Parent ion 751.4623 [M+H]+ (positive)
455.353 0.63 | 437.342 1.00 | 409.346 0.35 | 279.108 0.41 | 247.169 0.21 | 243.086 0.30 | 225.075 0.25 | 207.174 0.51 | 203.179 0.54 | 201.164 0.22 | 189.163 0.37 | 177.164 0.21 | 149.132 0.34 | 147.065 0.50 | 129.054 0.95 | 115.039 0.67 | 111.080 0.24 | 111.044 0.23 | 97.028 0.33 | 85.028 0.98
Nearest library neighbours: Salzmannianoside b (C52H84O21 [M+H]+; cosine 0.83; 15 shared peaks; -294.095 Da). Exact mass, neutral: 750.4554. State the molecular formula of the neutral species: C41H66O12. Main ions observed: 437.342 C30H45O2+; 129.054 C6H9O3+; 85.028 C4H5O2+. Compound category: Prenol lipids / Triterpenoids. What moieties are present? carboxylic acid; alcohol; glycoside. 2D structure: CC1OC(OC2C(OC3CCC4(C)C(CCC5(C)C4CC=C4C6CC(C)(C)CCC6(C(=O)O)CCC45C)C3(C)CO)OCC(O)C2O)C(O)C(O)C1O. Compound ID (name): alpha-Hederin. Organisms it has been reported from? Hedera helix, Kalopanax septemlobus, among others. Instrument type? Orbitrap ID-X. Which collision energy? 20% (normalized).
